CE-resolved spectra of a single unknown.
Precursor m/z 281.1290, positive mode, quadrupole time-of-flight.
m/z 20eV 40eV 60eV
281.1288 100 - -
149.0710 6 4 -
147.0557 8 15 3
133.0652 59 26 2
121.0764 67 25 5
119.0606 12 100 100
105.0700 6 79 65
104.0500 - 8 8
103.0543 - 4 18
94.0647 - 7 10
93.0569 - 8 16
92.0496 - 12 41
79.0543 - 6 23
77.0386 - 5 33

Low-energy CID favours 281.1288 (C17H17N2O2+), whereas high-energy CID favours 119.0606 (C7H7N2+).
Adduct: [M+H]+
Fragments: 147.0557 C8H7N2O+; 133.0652 C9H9O+; 121.0764 C7H9N2+; 119.0606 C7H7N2+; 105.0700 C8H9+; 103.0543 C8H7+; 93.0569 C6H7N+; 92.0496 C6H6N+
Formula: C17H16N2O2
Smiles: O=C(C1Cc2c(C)cccc2O1)N1Cc2cccnc2C1
